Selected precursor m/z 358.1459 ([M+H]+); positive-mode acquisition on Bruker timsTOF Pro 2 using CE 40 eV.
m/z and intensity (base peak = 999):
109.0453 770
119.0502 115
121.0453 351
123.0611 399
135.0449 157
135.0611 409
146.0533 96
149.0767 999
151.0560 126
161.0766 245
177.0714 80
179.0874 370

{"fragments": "149.0767 C10H10F+; 135.0611 C9H8F+; 109.0453 C7H6F+", "diagnostic_ions": "109.0453 = fluorobenzyl", "formula": "C20H20FNO4", "rdbe": "11", "groups": "carboxylic acid, amide, benzene ring, aryl fluoride", "smiles": "O=C(O)c1cccc(CNC(=O)C2(c3ccc(F)cc3)CCOCC2)c1"}
